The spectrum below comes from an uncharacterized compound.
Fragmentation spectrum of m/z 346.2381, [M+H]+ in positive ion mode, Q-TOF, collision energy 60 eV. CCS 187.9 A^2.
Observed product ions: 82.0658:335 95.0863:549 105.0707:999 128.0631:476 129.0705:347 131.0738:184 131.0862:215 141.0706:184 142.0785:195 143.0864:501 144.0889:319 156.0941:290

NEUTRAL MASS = 345.2304
PRECURSOR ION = C21H32NO3+
FRAGMENTS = 156.0941 C12H12+, 143.0864 C11H11+, 131.0862 C10H11+, 129.0705 C10H9+, 128.0631 C10H8+, 105.0707 C8H9+, 95.0863 C7H11+, 82.0658 C5H8N+
FORMULA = C21H31NO3
RDBE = 7
GROUPS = amide, alcohol, benzene ring, piperidine
SMILES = CCC1OCCCC1C(=O)N1CCC(O)(Cc2cccc(C)c2)CC1
